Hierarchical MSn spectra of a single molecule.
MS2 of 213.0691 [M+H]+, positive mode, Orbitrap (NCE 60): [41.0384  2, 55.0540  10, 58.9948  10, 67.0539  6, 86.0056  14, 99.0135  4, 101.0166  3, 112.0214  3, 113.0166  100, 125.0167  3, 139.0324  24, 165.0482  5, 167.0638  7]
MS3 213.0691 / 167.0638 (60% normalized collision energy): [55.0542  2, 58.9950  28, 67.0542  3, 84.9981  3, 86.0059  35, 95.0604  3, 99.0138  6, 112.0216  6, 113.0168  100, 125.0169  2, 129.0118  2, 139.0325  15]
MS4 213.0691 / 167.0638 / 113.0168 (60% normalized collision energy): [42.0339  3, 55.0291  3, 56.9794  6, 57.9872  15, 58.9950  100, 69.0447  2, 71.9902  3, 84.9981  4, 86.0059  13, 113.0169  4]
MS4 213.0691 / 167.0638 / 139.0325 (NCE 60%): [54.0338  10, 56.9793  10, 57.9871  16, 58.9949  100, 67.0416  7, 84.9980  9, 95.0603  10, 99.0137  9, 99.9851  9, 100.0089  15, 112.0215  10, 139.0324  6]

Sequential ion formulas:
C9H13N2O2S+, minus CH2O2 gives C8H11N2S+, minus C4H6 gives C4H5N2S+
C9H13N2O2S+, minus CH2O2 gives C8H11N2S+, minus C2H4 gives C6H7N2S+
What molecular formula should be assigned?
C9H12N2O2S
Please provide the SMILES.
N1(c2nccs2)CCC(C(=O)O)CC1
